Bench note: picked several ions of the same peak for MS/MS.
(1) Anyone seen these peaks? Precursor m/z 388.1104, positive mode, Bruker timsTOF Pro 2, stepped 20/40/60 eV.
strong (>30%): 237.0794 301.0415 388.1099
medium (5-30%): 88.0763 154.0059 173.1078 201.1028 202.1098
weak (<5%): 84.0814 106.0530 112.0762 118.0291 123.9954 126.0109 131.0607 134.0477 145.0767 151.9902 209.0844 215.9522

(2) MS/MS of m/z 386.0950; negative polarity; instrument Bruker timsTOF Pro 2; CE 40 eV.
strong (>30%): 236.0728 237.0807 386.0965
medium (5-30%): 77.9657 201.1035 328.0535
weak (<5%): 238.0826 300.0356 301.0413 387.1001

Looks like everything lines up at 387.1031 from 388.1104 as [M+H]+, 387.1023 from 386.0950 as [M-H]- neutral.
Proposed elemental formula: C16H22ClN3O4S
What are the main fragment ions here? from the [M+H]+ precursor, 301.0415 C12H14ClN2O3S+; 237.0794 C12H14ClN2O+; 201.1028 C12H13N2O+; 154.0059 C7H5ClNO+; 88.0763 C4H10NO+
Give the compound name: N-[3-chloro-4-(piperidine-1-carbonyl)phenyl]-3-methoxyazetidine-1-sulfonamide
Compound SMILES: COC1CN(S(=O)(=O)Nc2ccc(C(=O)N3CCCCC3)c(Cl)c2)C1
